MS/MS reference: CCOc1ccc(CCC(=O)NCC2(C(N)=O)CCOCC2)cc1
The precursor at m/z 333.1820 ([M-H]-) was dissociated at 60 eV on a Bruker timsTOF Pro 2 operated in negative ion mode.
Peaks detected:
80.0501 (9.2) "C5H6N-"
98.0614 (23.4) "C5H8NO-"
108.0452 (100.0) "C6H6NO-"
110.0605 (60.6) "C6H8NO-"
119.0498 (4.2) "C8H7O-"
126.0556 (25.8) "C6H8NO2-"
128.0706 (45.0) "C6H10NO2-"
270.1540 (3.6)
